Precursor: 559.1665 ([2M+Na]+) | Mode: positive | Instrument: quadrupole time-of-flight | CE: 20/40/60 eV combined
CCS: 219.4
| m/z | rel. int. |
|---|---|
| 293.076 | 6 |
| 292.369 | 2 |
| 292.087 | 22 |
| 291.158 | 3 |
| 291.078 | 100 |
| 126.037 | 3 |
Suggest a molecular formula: C12H16N2O3S. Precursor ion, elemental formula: C24H32N4NaO6S2+. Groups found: amide, methoxy, morpholine, thiazole. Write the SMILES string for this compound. COCc1ncsc1C(=O)N1CCOCC12CC2.
